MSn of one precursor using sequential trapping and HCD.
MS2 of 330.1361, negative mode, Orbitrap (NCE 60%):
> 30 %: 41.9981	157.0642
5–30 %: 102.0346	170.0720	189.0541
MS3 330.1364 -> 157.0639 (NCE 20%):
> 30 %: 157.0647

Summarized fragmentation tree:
C19H16N5O- -(C10H9N2O)-> C9H7N3-
Question: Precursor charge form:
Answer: [M-H]-
Question: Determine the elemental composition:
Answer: C19H17N5O
Question: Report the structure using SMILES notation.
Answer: c1(-c2nnc(CCNC(=O)c3cccc(C#N)c3)n2C)ccccc1
